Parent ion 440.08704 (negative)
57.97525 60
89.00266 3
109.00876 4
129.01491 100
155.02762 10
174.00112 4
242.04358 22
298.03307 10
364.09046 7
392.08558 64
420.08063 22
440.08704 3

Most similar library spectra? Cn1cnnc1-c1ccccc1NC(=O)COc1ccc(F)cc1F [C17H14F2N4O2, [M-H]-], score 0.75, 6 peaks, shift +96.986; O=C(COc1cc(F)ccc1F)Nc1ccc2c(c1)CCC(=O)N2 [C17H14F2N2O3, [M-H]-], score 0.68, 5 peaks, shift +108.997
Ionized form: [M-H]-
Exact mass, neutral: 441.0959
What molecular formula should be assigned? C22H17F2N3O3S
Which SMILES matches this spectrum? C(=O)(COc1ccc(F)cc1F)Nc1cccc(-c2csc3nc(C)c(C)c(=O)n23)c1
Instrument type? Orbitrap ID-X, MSn scans merged into one pseudo-MS2
CE: stepped or merged NCE 15/20/40/60
